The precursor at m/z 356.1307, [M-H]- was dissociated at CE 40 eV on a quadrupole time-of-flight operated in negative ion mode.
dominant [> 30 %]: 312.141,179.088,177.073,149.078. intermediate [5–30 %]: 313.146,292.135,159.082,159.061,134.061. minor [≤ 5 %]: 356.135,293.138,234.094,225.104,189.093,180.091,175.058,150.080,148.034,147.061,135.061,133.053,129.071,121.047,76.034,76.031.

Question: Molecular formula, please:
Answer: C20H20FNO4
Question: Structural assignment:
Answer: O=C(O)c1ccc(C(=O)NCC2(c3ccc(F)cc3)CCOCC2)cc1
